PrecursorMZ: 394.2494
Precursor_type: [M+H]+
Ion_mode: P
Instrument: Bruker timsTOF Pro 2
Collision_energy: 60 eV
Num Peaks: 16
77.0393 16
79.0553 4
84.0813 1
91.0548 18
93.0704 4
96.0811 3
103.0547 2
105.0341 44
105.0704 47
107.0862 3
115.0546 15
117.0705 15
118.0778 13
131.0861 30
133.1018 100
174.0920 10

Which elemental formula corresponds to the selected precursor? C24H32N3O2+. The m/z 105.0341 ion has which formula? C7H5O+. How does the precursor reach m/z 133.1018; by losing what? C14H19N3O2. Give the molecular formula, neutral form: C24H31N3O2. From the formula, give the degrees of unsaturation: 11. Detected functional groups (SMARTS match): amide; tertiary amine; benzene ring; piperidine. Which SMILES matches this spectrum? Cc1ccc(C(C)NC(=O)CN2CCC(NC(=O)c3ccccc3)CC2)cc1C.
